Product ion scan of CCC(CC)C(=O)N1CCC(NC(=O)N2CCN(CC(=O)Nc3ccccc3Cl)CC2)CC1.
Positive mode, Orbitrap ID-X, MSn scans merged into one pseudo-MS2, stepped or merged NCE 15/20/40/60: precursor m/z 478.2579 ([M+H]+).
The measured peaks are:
# > 30 %
70.0650	99.0915	254.1054
# 5–30 %
42.0338	44.0495	56.0494	84.0681
